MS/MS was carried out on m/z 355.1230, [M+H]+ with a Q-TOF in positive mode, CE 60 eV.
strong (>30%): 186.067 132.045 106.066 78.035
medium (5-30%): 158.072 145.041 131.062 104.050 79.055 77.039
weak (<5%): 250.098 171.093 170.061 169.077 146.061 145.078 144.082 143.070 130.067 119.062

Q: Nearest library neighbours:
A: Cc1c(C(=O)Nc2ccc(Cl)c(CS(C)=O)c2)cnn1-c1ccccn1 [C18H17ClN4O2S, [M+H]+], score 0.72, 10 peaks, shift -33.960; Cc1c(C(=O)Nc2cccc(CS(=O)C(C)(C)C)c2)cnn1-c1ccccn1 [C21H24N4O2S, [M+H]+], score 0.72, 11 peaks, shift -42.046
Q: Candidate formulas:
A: C18H18N4O2S (+1.9 ppm), C8H22ClF2N6O3P (+2.7 ppm), C17H20ClFN2O3 (+3.0 ppm), C12H20ClF5N2O2 (+6.7 ppm), C11H20F5N2O3P (+7.2 ppm); 96 CHNOPSFCl formulas within 10 ppm
Q: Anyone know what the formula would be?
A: C18H18N4O2S
Q: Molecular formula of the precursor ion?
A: C18H19N4O2S+
Q: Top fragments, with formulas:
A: 186.067 C10H8N3O+, 132.045 C8H6NO+, 106.066 C7H8N+
Q: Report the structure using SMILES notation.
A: Cc1c(C(=O)Nc2ccccc2CS(C)=O)cnn1-c1ccccn1
Q: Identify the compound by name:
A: N-[2-(methanesulfinylmethyl)phenyl]-5-methyl-1-(pyridin-2-yl)-1H-pyrazole-4-carboxamide
